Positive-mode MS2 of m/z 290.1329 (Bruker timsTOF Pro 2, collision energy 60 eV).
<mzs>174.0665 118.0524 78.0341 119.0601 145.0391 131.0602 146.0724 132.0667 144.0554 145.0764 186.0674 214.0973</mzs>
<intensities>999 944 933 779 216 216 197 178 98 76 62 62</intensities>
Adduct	[M+H]+
Formula	C15H19N3OS
Name	4-{imidazo[1,2-a]pyridine-3-carbonyl}-2-(propan-2-yl)thiomorpholine
Smiles	CC(C)C1CN(C(=O)c2cnc3ccccn23)CCS1
